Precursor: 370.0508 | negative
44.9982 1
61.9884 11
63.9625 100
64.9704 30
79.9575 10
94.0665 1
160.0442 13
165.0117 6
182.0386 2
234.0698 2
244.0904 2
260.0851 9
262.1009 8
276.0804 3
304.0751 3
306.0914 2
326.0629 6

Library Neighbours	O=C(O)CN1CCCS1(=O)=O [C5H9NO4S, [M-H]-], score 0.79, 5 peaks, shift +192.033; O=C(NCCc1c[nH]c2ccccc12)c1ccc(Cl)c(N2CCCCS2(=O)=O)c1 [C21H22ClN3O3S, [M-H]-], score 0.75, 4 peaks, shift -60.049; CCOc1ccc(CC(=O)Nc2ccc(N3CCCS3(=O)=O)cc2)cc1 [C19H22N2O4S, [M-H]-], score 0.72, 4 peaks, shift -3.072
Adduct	[M-H]-
Formula	C16H18ClNO5S
Fragments	260.0851 C15H15ClNO-; 160.0442 C6H10NO2S-; 79.9575 O3S-; 64.9704 HO2S-; 63.9625 O2S-
Smiles	O=C(O)C1CCS(=O)(=O)C12CN(C(=O)CCc1ccccc1Cl)C2
Instrument	Orbitrap ID-X
Collision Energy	NCE 30%
